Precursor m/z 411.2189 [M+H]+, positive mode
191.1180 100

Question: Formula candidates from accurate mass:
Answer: C23H27FN4O2 (-0.4 ppm), C17H35ClN4O3S (-0.5 ppm), C18H36ClN2O4P (+3.7 ppm); 42 CHNOPSFCl formulas within 5 ppm
Question: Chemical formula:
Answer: C23H27FN4O2
Question: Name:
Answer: risperidone
Question: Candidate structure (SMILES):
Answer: c1cc(F)cc2onc(C3CCN(CCc4c(C)nc5n(c4=O)CCCC5)CC3)c12
Question: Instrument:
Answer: Orbitrap ID-X
Question: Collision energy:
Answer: NCE 45
